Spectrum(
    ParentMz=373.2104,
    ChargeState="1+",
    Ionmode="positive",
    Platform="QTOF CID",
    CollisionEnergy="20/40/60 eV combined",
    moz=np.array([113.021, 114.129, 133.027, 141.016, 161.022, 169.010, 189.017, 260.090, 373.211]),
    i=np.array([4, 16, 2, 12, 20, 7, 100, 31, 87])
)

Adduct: [M+H]+
Formula: C19H27F3N2O2
Smiles: CCC1CCCN(C(C)(C)CNC(=O)c2cc(O)ccc2C(F)(F)F)C1
